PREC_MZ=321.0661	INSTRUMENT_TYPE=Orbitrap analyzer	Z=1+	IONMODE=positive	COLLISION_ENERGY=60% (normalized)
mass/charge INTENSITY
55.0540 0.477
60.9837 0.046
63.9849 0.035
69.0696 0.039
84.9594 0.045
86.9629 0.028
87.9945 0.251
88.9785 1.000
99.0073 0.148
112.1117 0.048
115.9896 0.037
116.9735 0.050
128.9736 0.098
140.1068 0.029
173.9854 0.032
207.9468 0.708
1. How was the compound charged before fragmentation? [M+H]+
2. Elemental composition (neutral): C12H17ClN2O4S
3. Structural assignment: CCC1CCCN(C(=O)c2cc(S(N)(=O)=O)oc2Cl)C1
